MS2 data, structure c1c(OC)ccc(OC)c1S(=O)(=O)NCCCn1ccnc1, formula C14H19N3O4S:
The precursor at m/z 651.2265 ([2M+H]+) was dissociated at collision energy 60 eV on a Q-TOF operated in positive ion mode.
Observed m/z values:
69.046: 6 = C3H5N2+
109.066: 7 = C7H9O+
137.060: 16 = C8H9O2+
178.099: 6
326.117: 100 = C14H20N3O4S+
CCS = 244.4
